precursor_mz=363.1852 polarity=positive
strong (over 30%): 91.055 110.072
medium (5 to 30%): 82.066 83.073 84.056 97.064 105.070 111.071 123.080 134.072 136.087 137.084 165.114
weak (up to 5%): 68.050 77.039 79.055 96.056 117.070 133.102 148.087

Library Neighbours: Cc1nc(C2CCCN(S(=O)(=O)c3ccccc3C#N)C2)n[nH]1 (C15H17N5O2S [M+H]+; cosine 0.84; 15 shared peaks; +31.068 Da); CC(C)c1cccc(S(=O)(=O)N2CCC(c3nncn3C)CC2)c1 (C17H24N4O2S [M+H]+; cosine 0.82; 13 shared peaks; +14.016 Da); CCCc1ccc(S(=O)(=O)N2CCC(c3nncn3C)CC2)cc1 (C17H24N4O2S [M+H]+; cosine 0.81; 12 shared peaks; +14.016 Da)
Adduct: [M+H]+
Candidate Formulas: C18H26N4O2S (+0.8 ppm), C12H28F2N4O4S (-5.5 ppm), C14H26N4O7 (-6.1 ppm); 61 CHNOPSFCl formulas within 10 ppm
Formula: C18H26N4O2S
Fragments: 110.072 C5H8N3+, 105.070 C8H9+, 91.055 C7H7+
Smiles: C1CC(c2n[nH]c(C)n2)CN(S(=O)(=O)c2ccc(C(C)CC)cc2)C1
Instrument: Bruker timsTOF Pro 2
Collision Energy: 60 eV
Ccs: 191.7
